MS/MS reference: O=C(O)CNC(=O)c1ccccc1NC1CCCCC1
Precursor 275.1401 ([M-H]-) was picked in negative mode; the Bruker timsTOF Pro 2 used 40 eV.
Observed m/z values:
small peaks, <5%: [200.107 [C13H14NO-]]
mid-size peaks, 5-30%: [149.072 [C8H9N2O-],172.114 [C12H14N-],174.129 [C12H16N-],231.151 [C14H19N2O-]]
big peaks, >30%: [92.051 [C6H6N-]]
Collision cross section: 172.8
